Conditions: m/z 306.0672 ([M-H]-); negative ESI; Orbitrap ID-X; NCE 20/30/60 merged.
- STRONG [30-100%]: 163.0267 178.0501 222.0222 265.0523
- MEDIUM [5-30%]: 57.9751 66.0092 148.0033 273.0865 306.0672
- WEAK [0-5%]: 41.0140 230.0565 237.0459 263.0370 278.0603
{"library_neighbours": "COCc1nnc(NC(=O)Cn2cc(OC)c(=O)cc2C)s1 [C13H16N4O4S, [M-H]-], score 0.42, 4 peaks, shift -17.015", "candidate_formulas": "C8H16ClF2N3O5 (-0.6 ppm), C12H11ClFN7 (-1.2 ppm), C12H13N5O3S (+1.8 ppm), C10H20Cl2FNO4 (-2.8 ppm), C11H15ClFN3O4 (+3.1 ppm); 32 CHNOPSFCl formulas within 5 ppm", "formula": "C12H13N5O3S", "smiles": "s1c(N)nn2c(-c3cc(OC)c(OC)c(OC)c3)nnc12"}
